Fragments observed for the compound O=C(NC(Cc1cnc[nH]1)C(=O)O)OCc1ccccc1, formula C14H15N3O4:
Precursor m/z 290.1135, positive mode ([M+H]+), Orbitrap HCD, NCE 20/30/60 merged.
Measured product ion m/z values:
- 65.0382 (3)
- 91.0539 (100) C7H7+
- 110.0711 (7) C5H8N3+
- 200.1182 (16) C12H14N3+
- 246.1235 (36) C13H16N3O2+
- 290.1135 (19) C14H16N3O4+
